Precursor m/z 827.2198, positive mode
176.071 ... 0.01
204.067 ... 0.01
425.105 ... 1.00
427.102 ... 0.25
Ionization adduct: [2M+Na]+. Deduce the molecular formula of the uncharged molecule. C21H20ClFN2O3. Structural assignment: c12ccccc1OCCC(=O)N2CC(=O)N(Cc1c(F)cccc1Cl)C1CC1. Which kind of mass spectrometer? Bruker timsTOF Pro 2. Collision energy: 60 eV. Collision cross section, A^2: 252.3.
